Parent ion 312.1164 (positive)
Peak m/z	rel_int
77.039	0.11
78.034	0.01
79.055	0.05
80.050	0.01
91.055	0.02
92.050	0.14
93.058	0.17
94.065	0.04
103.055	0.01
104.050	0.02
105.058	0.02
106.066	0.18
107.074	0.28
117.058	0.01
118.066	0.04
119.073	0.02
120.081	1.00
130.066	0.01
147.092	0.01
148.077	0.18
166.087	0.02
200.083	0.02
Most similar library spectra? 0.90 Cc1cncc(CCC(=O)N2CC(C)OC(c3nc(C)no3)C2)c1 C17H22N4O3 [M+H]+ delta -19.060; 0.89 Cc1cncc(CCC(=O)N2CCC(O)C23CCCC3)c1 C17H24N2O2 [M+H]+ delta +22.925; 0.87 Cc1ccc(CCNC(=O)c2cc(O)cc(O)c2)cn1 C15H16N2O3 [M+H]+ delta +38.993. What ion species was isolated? [M+H]+. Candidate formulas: C14H15F2N3O3 (+3.1 ppm), C10H14FN9S (+4.6 ppm), C9H15F6N3O2 (+7.3 ppm), C14H18ClF4N (+8.8 ppm); 41 CHNOPSFCl formulas within 10 ppm. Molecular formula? C14H15F2N3O3. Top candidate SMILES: Cc1cncc(CCC(=O)Nc2c(OC(F)F)noc2C)c1. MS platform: Bruker timsTOF Pro 2. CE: 60 eV. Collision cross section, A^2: 164.1.
